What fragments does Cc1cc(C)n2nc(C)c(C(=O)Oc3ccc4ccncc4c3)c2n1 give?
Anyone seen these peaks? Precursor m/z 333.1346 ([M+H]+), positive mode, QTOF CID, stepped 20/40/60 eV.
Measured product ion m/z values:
strong (>30%): 188.0831
medium (5-30%): 133.0768 160.0879 333.1355
weak (<5%): 107.0614 146.0610 162.1034 172.0399
Collision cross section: 186.4
